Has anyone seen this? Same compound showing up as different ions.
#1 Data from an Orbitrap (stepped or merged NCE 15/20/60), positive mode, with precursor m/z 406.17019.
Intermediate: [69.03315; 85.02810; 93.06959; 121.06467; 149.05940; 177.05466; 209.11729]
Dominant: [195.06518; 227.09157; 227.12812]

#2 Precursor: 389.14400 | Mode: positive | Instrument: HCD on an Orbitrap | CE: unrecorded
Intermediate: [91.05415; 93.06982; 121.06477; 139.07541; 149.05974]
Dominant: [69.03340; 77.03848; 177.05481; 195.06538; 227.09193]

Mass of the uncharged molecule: 388.1364 from 406.17019 as [M+NH4]+, 388.1367 from 389.14400 as [M+H]+.
formula	C17H24O10
fragments	from the [M+H]+ precursor, 227.09193 C11H15O5+; 195.06538 C10H11O4+; 177.05481 C10H9O3+; 77.03848 C6H5+; 69.03340 C4H5O+
class	Prenol lipids / Terpene glycosides
name	Verbenalin
smiles	COC(=O)C1=COC(OC2OC(CO)C(O)C(O)C2O)C2C(C)CC(=O)C12
